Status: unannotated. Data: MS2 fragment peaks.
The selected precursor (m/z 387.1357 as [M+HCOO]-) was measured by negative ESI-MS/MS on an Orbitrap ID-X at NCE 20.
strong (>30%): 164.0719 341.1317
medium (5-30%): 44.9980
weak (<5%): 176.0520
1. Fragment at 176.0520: C10H7FNO-
2. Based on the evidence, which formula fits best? C19H19FN2O3
3. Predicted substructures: amide; lactam; benzene ring; aryl fluoride
4. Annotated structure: c1ccc(C)c(OCC(=O)NC2CC(=O)N(c3ccc(F)cc3)C2)c1
